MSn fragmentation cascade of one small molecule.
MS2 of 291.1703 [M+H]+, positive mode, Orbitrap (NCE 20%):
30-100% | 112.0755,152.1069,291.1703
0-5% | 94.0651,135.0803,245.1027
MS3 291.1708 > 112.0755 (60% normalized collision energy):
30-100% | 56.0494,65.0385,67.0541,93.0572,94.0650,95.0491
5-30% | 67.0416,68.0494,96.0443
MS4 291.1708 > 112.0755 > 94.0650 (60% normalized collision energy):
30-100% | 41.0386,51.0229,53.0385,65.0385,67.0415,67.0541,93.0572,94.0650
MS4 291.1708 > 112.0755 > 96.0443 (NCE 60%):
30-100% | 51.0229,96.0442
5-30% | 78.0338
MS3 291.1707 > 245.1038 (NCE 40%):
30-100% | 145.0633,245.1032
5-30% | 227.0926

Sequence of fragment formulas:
C16H23N2O3+ -(C10H13NO2)-> C6H10NO+ -(H2O)-> C6H8N+
C16H23N2O3+ -(C10H13NO2)-> C6H10NO+ -(CH4)-> C5H6NO+
C16H23N2O3+ -(C2H8N)-> C14H15NO3+
FORMULA: C16H22N2O3
SMILES: COc1cccc(CCNC(=O)C2CC3OCCC3N2)c1
NAME: rac-(3aR,5R,6aR)-N-[2-(3-methoxyphenyl)ethyl]-hexahydro-2H-furo[3,2-b]pyrrole-5-carboxamide
